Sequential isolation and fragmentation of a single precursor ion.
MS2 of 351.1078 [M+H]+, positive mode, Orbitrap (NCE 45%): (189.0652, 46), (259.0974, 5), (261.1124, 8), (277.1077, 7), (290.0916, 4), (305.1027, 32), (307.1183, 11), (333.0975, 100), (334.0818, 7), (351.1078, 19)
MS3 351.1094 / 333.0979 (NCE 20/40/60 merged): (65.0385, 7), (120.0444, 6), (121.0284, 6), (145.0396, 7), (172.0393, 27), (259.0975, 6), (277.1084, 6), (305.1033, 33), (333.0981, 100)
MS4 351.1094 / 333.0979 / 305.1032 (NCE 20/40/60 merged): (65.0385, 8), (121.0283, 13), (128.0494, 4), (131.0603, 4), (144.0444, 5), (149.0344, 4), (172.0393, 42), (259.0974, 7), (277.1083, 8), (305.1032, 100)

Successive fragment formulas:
C18H15N4O4+, minus H2O gives C18H13N4O3+, minus CO gives C17H13N4O2+
Q: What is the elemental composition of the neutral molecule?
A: C18H14N4O4
Q: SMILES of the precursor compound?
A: OC(=O)c1ccc(Nc2nccc(Nc3cccc(C(=O)O)c3)n2)cc1
